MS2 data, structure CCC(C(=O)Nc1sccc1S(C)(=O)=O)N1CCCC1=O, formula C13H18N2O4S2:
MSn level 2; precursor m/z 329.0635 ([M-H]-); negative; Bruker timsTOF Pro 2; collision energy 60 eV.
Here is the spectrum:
63.9615 | 3 / 78.9851 | 13 / 84.9745 | 4 / 88.9511 | 3 / 95.9905 | 100 / 96.9980 | 29 / 111.9858 | 11 / 115.9629 | 4 / 123.9861 | 12 / 143.9573 | 4 / 159.9540 | 3 / 174.9762 | 10 / 207.0598 | 3
